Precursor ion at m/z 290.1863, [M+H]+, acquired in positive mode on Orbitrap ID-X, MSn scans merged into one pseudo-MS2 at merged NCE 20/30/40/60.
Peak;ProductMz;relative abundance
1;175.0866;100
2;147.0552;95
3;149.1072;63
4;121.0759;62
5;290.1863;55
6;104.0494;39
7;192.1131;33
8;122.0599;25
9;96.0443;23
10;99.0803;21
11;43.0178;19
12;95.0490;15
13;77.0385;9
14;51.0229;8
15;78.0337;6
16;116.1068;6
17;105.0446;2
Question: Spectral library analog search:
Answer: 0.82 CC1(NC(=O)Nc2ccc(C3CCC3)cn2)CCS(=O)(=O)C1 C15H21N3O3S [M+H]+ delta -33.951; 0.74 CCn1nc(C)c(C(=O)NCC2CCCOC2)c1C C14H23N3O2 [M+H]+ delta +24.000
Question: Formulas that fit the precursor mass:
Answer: C16H23N3O2 (0.0 ppm), C9H23N9S (-2.4 ppm), C11H24ClN7 (+2.9 ppm), C13H24FN3O3 (-4.0 ppm); 5 CHNOPSFCl formulas within 5 ppm
Question: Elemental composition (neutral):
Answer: C16H23N3O2
Question: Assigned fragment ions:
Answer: 175.0866 C10H11N2O+; 149.1072 C9H13N2+; 147.0552 C8H7N2O+; 121.0759 C7H9N2+; 104.0494 C7H6N+
Question: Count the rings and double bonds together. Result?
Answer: 7
Question: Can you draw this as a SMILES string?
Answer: CC1OCCC1(C)NC(=O)Nc1ccc(C2CCC2)cn1
